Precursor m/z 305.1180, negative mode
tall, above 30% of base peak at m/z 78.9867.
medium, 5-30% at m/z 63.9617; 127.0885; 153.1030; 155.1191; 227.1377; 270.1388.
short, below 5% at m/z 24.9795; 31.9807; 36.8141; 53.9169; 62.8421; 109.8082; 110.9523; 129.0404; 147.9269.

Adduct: [M-H]-
Neutral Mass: 306.1249
Formula: C12H22N2O5S
Fragments: 155.1191 C8H15N2O-; 153.1030 C8H13N2O-; 127.0885 C6H11N2O-; 78.9867 CH3O2S-; 63.9617 O2S-
Smiles: CCN(CCC(=O)O)C(=O)C1CCCCN1S(C)(=O)=O
Instrument: Bruker timsTOF Pro 2
Collision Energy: 40 eV
Ccs: 178.4
